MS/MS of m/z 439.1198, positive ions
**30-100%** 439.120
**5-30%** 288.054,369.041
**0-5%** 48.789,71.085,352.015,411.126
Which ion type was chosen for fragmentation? [M+H]+. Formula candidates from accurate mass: C19H23ClN4O4S (-0.8 ppm), C16H17F2N8O3P (-0.9 ppm), C14H20F2N6O6S (-1.8 ppm), C20H18N6O4S (+3.4 ppm); 147 CHNOPSFCl formulas within 5 ppm. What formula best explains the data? C19H23ClN4O4S. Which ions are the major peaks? 369.041 C14H14ClN4O4S+, 288.054 C14H11ClN3O2+. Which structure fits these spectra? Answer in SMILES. Cc1nn2c(c1-c1ccc(Cl)c(S(=O)(=O)NCCC(C)C)c1)NC(=O)CCC2=O. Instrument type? Orbitrap ID-X. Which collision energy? 20% (normalized).
